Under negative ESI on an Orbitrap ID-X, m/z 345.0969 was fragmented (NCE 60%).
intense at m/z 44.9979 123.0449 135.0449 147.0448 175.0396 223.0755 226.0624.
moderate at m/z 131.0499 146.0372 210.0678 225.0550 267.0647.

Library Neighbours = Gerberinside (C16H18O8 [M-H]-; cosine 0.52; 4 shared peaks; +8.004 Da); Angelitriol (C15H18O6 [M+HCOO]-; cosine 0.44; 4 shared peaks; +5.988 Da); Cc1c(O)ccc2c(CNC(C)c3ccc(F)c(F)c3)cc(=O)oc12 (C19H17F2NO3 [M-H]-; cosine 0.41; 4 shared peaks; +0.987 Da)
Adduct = [M-H]-
Formula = C18H18O7
Precursor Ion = C18H17O7-
Fragments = 226.0624 C14H10O3-; 223.0755 C15H11O2-; 147.0448 C9H7O2-; 146.0372 C9H6O2-; 135.0449 C8H7O2-; 131.0499 C9H7O-; 123.0449 C7H7O2-; 44.9979 CHO2-
Name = 6,7-dihydroxy-5-[3-hydroxy-2-(methoxymethyl)-5-methylphenoxy]-4-methyl-3H-2-benzofuran-1-one
Smiles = COCc1c(O)cc(C)cc1Oc1c(C)c2c(c(O)c1O)C(=O)OC2
